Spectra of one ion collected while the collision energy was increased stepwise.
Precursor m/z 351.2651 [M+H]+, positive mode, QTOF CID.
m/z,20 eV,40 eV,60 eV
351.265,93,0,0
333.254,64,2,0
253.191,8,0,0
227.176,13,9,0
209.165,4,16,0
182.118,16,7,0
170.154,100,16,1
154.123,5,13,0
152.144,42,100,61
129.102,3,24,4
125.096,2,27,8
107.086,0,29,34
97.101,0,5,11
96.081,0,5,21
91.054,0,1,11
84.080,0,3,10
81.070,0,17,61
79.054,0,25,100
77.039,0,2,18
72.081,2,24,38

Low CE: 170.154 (C10H20NO+) most intense. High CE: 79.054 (C6H7+) most intense.
fragments: 333.254 C20H33N2O2+, 227.176 C12H23N2O2+, 209.165 C12H21N2O+, 182.118 C10H16NO2+, 170.154 C10H20NO+, 154.123 C9H16NO+, 152.144 C10H18N+, 129.102 C6H13N2O+
formula: C20H34N2O3
smiles: CC1(C)CN(C(=O)CNC(=O)CCC2CCCC2)CC2(CCCC2)O1
